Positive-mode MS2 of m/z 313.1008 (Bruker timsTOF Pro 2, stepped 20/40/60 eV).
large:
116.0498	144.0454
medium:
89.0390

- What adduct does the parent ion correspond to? [M+H]+
- What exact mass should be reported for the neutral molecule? 312.0932
- What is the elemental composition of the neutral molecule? C17H16N2O2S
- Which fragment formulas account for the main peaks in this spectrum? 144.0454 C9H6NO+, 116.0498 C8H6N+, 89.0390 C7H5+
- Name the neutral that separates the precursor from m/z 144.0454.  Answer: C8H11NOS
- Moieties: amide; methoxy; thioether; benzene ring; indole
- Compound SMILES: COc1cc(SC)ccc1NC(=O)c1cccc2cc[nH]c12
